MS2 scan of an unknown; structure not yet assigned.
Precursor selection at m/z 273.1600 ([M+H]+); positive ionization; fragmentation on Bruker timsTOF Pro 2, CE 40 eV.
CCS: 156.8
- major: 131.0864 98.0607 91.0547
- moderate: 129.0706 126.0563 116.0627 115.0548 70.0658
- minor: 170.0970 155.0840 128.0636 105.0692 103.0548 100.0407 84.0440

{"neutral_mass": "272.1525", "precursor_ion": "C16H21N2O2+", "fragments": "131.0864 C10H11+, 129.0706 C10H9+, 116.0627 C9H8+, 98.0607 C5H8NO+, 91.0547 C7H7+", "diagnostic_ions": "91.0547 = benzyl/tropylium, 70.0658 = pyrrolinium (proline/pyrrolidine immonium)", "formula": "C16H20N2O2", "smiles": "CN1CC(C(=O)NCC2CC2c2ccccc2)CC1=O", "name": "1-methyl-5-oxo-N-{[(1R,2R)-2-phenylcyclopropyl]methyl}pyrrolidine-3-carboxamide"}
